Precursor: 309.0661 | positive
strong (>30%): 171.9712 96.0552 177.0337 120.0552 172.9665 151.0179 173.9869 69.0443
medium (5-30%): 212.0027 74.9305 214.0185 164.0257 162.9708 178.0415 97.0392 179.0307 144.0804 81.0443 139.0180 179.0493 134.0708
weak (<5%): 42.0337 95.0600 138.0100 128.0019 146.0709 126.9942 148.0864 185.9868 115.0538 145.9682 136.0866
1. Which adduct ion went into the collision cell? [M+H]+
2. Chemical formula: C14H14Cl2N4
3. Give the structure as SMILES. Clc1ccc(N2CCC(Nc3cnccn3)C2)cc1Cl
4. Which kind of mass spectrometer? Orbitrap ID-X
5. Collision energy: NCE 60
